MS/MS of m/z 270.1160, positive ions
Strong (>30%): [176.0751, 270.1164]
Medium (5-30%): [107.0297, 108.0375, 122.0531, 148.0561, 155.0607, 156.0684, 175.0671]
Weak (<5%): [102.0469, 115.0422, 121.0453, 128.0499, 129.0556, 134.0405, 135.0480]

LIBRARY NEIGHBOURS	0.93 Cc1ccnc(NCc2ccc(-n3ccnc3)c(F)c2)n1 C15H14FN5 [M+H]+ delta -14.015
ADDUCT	[M+H]+
FORMULA	C14H12FN5
FRAGMENTS	176.0751 C10H9FN2+, 175.0671 C10H8FN2+, 155.0607 C10H7N2+, 108.0375 C7H5F+, 107.0297 C7H4F+
SMILES	Fc1cc(CNc2cnccn2)ccc1-n1ccnc1
INSTRUMENT	Bruker timsTOF Pro 2
COLLISION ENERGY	20/40/60 eV combined
CCS	168.4
